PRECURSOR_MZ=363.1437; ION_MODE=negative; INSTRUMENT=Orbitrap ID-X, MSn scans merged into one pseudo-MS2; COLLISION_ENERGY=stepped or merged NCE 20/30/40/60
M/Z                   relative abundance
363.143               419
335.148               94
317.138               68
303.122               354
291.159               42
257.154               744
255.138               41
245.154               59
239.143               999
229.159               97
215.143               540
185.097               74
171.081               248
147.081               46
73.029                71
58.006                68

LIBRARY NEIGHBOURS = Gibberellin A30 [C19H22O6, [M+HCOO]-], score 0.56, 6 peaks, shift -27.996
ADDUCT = [M-H]-
CANDIDATE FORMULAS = C16H16N10O (+0.3 ppm), C19H24O7 (-3.4 ppm), C14H28Cl2F2N2O2 (+3.8 ppm); 42 CHNOPSFCl formulas within 5 ppm
FORMULA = C19H24O7
CLASS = Prenol lipids / Diterpenoids
NAME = Gibberellin A79
SMILES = C=C1CC23CC1CCC2C12OC(=O)C(C)(C(O)C(O)C1O)C2C3C(=O)O
